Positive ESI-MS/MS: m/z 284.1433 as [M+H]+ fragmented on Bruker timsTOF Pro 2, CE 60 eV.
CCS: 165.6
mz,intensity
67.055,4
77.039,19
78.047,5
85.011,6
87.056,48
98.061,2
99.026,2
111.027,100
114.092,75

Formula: C13H21N3O2S
Smiles: CC(C)C(=O)NCCNC(=O)NCCc1cccs1
Name: 2-methyl-N-[2-({[2-(thiophen-2-yl)ethyl]carbamoyl}amino)ethyl]propanamide
